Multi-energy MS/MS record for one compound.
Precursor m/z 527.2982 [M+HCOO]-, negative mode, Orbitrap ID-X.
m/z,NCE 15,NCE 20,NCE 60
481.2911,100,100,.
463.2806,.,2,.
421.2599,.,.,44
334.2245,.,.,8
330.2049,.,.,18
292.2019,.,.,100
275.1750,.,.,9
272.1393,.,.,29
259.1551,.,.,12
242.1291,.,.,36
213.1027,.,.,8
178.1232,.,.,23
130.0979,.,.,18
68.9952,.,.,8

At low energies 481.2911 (C26H37N6O3-) dominates the spectrum; 292.2019 (C16H26N3O2-) does so at high energies.
1. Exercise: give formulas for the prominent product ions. 481.2911 C26H37N6O3-, 421.2599 C25H33N4O2-, 292.2019 C16H26N3O2-, 272.1393 C15H18N3O2-, 242.1291 C14H16N3O-, 178.1232 C11H16NO-
2. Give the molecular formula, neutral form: C26H38N6O3
3. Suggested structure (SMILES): C(CCC(NC(=O)C12CC3CC(CC(C3)C1)C2)C(=O)NC(Cc1ccccc1)C(N)=O)N=C(N)N
